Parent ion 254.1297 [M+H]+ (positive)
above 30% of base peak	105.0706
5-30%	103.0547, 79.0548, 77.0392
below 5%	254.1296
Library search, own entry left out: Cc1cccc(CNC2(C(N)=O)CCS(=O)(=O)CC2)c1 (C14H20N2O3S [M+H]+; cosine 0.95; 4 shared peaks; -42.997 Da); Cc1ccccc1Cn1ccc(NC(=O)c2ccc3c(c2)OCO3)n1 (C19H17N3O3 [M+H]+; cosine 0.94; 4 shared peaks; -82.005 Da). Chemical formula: C15H15N3O. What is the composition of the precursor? C15H16N3O+. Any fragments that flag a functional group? 77.0392 = phenyl. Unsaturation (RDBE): 10. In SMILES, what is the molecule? C=C(C)c1nc(C#N)c(NCc2ccc(C)cc2)o1. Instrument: Bruker timsTOF Pro 2. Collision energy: stepped 20/40/60 eV.
